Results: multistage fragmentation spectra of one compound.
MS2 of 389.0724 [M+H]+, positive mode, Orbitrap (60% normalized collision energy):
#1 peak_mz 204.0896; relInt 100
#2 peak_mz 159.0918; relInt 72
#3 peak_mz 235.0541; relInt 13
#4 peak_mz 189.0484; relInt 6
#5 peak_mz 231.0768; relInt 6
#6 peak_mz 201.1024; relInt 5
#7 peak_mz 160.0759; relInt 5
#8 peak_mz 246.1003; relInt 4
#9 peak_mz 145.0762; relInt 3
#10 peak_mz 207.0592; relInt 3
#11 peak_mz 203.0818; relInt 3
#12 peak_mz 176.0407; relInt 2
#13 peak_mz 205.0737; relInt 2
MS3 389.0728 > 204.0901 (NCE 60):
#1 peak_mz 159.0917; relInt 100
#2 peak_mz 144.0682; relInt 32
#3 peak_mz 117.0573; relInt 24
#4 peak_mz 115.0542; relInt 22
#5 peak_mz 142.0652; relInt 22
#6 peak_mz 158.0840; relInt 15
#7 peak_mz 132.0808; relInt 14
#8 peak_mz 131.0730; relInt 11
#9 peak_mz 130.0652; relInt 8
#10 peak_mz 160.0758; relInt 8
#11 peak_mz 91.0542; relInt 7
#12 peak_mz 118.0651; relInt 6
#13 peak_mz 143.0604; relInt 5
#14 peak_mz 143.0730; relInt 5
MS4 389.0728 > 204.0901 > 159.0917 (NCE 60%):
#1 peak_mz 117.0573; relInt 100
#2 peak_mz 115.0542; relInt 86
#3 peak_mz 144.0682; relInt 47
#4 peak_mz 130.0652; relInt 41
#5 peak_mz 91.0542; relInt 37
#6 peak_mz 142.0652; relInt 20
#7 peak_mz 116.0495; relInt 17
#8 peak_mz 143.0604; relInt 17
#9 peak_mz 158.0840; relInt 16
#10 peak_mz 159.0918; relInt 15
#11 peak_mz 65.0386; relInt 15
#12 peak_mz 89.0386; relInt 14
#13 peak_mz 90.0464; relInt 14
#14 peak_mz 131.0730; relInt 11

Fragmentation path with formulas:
C19H18ClN2O3S+ -(C8H6ClOS)-> C11H12N2O2+ -(CHO2)-> C10H11N2+
Formula: C19H17ClN2O3S
Smiles: c1cc(Sc2c(C)n(CC(=O)O)c3cccc(NC(C)=O)c23)ccc1Cl
